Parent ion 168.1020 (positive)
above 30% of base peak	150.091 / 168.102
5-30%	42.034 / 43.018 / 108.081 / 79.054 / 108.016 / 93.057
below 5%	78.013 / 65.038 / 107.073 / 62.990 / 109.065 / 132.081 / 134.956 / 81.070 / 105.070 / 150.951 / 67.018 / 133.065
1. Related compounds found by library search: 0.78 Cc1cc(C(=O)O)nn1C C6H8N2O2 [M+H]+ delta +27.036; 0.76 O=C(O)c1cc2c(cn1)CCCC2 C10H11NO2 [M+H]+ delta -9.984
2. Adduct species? [M+H]+
3. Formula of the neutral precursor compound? C9H13NO2
4. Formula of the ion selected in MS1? C9H14NO2+
5. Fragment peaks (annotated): 150.091 C9H12NO+, 43.018 C2H3O+, 42.034 C2H4N+
6. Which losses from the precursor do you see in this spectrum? H2O (water) to 150.091
7. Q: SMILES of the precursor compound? CC(=O)C1=C(C)NC(C)CC1=O
8. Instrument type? Orbitrap ID-X
9. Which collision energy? NCE 20/30/60 merged
